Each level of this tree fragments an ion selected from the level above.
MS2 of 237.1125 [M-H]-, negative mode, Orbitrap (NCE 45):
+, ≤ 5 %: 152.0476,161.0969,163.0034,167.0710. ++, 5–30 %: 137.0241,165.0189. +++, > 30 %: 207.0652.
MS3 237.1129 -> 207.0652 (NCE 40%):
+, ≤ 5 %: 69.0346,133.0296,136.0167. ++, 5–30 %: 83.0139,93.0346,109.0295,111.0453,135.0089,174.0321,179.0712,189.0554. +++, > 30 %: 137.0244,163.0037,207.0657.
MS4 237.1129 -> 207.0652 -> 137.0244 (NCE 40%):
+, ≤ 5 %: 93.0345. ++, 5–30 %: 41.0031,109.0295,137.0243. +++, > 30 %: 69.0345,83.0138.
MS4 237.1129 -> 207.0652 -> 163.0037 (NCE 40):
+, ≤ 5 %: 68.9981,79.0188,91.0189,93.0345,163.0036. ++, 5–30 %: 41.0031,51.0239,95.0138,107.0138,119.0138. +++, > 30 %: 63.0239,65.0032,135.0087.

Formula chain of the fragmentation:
C13H17O4- -(C2H6)-> C11H11O4- -(C4H6O)-> C7H5O3-
C13H17O4- -(C2H6)-> C11H11O4- -(C3H8)-> C8H3O4-
Elemental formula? C13H18O4
What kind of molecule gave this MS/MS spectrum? Organic oxygen compounds > Organooxygen compounds > Carbonyl compounds
2D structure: c1(CC)c(O)cc(OC)c(C(=O)CCC)c1O
Library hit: Deoxyphomalone
